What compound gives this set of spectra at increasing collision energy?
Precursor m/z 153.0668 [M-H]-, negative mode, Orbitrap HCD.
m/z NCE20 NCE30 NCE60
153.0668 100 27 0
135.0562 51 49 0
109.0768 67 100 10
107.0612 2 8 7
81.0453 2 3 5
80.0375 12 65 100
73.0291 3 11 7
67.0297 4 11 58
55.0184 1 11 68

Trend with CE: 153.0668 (C7H9N2O2-) dominant early, 80.0375 (C4H4N2-) dominant late.
{"fragments": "135.0562 C7H7N2O-; 109.0768 C6H9N2-; 80.0375 C4H4N2-; 73.0291 C3H5O2-; 67.0297 C3H3N2-; 55.0184 C3H3O-", "formula": "C7H10N2O2", "class": "Organoheterocyclic compounds > Azoles", "smiles": "CC(Cc1cnc[nH]1)C(=O)O", "name": "3-(1H-imidazol-4-yl)-2-methylpropanoic acid"}
